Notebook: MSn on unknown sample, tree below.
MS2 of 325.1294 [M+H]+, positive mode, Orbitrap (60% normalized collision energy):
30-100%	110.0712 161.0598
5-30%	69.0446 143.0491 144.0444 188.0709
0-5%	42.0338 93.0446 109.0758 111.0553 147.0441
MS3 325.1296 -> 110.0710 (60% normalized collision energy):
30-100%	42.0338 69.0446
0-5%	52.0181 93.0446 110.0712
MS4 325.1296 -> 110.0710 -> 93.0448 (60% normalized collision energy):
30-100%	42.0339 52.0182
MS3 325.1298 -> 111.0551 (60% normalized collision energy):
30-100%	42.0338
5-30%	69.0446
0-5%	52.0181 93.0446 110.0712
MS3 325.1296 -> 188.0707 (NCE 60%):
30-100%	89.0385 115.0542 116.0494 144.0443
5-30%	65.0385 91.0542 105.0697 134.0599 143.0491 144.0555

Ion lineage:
C17H17N4O3+ -(C12H9NO3)-> C5H8N3+ -(H3N)-> C5H5N2+
C17H17N4O3+ -(C6H7N3O)-> C11H10NO2+
Question: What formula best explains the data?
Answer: C17H16N4O3
Question: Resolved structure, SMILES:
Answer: Cc1ccc2c(c1)C(=O)N(C(C)C(=O)Nc1ccnc(C)n1)C2=O
